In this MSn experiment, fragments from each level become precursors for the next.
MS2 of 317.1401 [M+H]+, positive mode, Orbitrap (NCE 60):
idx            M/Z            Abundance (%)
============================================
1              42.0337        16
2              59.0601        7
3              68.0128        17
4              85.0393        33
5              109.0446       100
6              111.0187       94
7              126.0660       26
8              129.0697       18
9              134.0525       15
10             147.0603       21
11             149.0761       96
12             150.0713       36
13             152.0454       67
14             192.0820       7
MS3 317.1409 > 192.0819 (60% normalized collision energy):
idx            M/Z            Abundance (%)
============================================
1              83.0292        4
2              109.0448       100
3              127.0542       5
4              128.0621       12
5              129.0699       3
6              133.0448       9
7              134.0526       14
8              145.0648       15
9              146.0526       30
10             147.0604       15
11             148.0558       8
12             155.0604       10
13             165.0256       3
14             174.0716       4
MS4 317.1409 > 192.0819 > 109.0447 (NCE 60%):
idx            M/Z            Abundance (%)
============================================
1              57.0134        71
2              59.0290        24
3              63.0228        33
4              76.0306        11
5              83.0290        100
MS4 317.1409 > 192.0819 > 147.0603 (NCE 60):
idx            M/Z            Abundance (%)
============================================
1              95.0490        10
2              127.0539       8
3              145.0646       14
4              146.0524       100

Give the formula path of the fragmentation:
C16H18FN4O2+ -(C5H7N3O)-> C11H11FNO+ -(C4H5NO)-> C7H6F+
C16H18FN4O2+ -(C5H7N3O)-> C11H11FNO+ -(CH3NO)-> C10H8F+
FORMULA	C16H17FN4O2
SMILES	COc1cc(NC(=O)N2CCc3cccc(F)c3C2C)ncn1
